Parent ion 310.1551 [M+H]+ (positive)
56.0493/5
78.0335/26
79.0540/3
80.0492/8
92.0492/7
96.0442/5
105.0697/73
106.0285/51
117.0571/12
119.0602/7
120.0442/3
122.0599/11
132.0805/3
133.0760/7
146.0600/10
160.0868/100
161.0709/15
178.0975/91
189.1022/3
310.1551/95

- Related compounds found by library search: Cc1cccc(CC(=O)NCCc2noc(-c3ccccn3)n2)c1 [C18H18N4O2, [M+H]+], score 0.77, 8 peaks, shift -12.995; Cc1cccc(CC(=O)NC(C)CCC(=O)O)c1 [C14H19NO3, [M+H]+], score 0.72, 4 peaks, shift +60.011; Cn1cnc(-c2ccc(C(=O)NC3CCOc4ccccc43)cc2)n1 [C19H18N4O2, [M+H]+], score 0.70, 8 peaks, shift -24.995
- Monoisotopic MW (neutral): 309.1477
- Candidate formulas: C18H19N3O2 (+0.3 ppm), C11H19N9S (-1.9 ppm), C13H19F4N3O (+4.5 ppm); 13 CHNOPSFCl formulas within 5 ppm
- Neutral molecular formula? C18H19N3O2
- Which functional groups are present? amide, alcohol, benzene ring, pyridine
- Which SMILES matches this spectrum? CC1=NN(C(=O)Cc2ccc(C)cc2)C(O)(c2cccnc2)C1
- Instrument: Orbitrap ID-X
- Which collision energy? merged NCE 20/30/60
